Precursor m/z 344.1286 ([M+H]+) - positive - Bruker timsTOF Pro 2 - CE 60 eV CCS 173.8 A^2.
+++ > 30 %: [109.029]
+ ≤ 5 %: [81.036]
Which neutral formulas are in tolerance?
C15H23ClN3O2P (-0.9 ppm), C14H21N3O5S (+3.3 ppm), C13H24Cl2FN3O2 (-4.8 ppm); 67 CHNOPSFCl formulas within 10 ppm
Elemental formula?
C14H21N3O5S
Formula, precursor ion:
C14H22N3O5S+
2D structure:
Cc1ccoc1C(=O)N1CCN(S(=O)(=O)N2CCOCC2)CC1
